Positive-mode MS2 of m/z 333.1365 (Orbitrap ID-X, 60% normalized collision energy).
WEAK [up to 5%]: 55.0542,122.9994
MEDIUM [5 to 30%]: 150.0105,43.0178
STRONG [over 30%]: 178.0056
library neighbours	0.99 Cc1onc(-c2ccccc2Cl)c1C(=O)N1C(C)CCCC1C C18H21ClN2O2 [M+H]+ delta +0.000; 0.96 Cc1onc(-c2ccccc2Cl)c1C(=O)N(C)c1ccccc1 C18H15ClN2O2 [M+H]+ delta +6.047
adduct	[M+H]+
formula	C18H21ClN2O2
fragments	178.0056 C9H5ClNO+, 150.0105 C8H5ClN+
rdbe	9
smiles	Cc1onc(-c2ccccc2Cl)c1C(=O)N1CC(C)CC(C)C1
